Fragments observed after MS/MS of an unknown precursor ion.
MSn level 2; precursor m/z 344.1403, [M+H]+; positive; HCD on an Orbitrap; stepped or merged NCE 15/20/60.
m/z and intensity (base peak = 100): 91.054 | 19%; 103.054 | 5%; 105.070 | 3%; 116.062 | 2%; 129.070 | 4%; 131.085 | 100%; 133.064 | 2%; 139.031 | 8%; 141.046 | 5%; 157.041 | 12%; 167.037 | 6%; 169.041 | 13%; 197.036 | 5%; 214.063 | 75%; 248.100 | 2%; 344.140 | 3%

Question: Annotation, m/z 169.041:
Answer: C9H10ClO+
Question: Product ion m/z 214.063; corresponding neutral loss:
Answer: C10H10
Question: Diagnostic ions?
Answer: 91.054 = benzyl/tropylium
Question: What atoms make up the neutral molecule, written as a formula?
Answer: C20H22ClNO2
Question: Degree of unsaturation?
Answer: 10
Question: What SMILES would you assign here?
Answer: Cc1cc(OCC(=O)NC2CCCc3ccccc32)cc(C)c1Cl
